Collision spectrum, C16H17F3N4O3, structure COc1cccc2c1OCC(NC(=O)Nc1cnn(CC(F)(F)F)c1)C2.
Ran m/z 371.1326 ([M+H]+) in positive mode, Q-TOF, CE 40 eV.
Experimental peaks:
91.054 7 C7H7+
103.054 81 C8H7+
105.070 16 C8H9+
109.065 6 C7H9O+
122.036 12
131.050 63 C9H7O+
135.081 53 C9H11O+
137.060 100 C8H9O2+
148.052 6
148.076 6 C9H10NO+
163.076 94 C10H11O2+
164.043 7 C5H5F3N3+
166.060 17 C5H7F3N3+
180.103 8
192.039 35 C6H5F3N3O+
209.066 10
Collision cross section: 203.6
